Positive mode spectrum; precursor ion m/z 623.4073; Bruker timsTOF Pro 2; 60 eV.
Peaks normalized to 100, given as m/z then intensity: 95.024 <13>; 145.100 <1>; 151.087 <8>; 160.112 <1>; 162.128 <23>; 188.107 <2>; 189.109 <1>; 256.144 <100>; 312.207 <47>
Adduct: [2M+H]+
Formula: C19H25N3O
Rdbe: 9
Smiles: CC(C)(C)n1cc(C(=O)N2CCC(c3ccccc3)CC2)cn1
